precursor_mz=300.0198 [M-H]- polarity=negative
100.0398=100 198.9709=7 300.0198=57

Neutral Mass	301.0272
Formula	C13H13Cl2NO3
Precursor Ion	C13H12Cl2NO3-
Fragments	198.9709 C9H5Cl2O-; 100.0398 C4H6NO2-
Smiles	O=C(CCc1cccc(Cl)c1Cl)NC1(C(=O)O)CC1
Name	1-[3-(2,3-dichlorophenyl)propanamido]cyclopropane-1-carboxylic acid
Instrument	Bruker timsTOF Pro 2
Collision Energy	20/40/60 eV combined
Ccs	168.8
